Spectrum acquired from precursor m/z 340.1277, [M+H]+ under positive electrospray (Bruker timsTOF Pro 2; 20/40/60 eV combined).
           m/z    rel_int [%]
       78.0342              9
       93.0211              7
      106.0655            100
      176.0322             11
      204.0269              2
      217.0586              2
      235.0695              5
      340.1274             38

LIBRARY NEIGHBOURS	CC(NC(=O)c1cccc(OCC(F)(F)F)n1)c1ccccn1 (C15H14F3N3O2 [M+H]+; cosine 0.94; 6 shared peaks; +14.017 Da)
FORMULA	C16H16F3N3O2
RDBE	9
SMILES	CN(CCc1ccccn1)C(=O)c1cccc(OCC(F)(F)F)n1
